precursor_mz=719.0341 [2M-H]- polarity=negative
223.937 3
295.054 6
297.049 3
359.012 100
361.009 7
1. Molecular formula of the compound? C13H14Cl2N4O2S
2. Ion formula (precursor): C26H27Cl4N8O4S2-
3. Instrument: Bruker timsTOF Pro 2
4. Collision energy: 40 eV
5. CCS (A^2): 233.4
